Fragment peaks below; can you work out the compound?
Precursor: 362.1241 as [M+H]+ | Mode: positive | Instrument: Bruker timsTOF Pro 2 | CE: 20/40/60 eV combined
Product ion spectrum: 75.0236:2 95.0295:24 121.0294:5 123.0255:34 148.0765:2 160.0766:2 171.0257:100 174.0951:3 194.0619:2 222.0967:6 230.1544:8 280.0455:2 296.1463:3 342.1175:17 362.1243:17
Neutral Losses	FH (hydrogen fluoride) to 342.1175
Formula	C16H21F2NO4S
Smiles	CCC1(CC)CN(C(=O)c2ccccc2OC(F)F)CCS1(=O)=O
Name	4-[2-(difluoromethoxy)benzoyl]-2,2-diethyl-1lambda6-thiomorpholine-1,1-dione
